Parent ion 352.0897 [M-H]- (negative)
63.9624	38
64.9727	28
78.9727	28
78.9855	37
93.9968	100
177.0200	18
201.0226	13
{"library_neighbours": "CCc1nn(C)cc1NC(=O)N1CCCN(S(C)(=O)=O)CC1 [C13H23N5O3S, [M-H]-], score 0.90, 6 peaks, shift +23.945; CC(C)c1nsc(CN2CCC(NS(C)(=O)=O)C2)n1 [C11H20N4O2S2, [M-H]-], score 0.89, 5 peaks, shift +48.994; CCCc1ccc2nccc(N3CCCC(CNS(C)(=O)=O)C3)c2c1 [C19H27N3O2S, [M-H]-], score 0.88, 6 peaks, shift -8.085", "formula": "C16H20ClN3O2S", "smiles": "c1(Cl)ccc2nccc(N3CCCC(CNS(C)(=O)=O)C3)c2c1", "instrument": "Bruker timsTOF Pro 2", "collision_energy": "60 eV", "ccs": "187.6"}
